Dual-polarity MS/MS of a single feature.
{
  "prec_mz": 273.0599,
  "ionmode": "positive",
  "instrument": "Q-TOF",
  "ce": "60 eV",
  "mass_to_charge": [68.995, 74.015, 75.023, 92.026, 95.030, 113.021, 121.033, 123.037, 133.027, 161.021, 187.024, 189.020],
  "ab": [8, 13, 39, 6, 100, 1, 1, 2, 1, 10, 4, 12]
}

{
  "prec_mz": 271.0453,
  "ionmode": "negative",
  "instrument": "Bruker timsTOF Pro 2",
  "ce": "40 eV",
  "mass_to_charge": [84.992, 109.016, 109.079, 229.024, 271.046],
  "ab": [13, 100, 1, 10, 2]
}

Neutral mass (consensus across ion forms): 272.0526 from 273.0599 as [M+H]+, 272.0526 from 271.0453 as [M-H]-
Q: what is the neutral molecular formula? C10H7F3N4O2
Give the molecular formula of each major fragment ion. from the [M-H]- precursor, 84.992 CF3O-
Connectivity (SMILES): C(=O)(Nc1nnc[nH]1)c1ccc(OC(F)(F)F)cc1
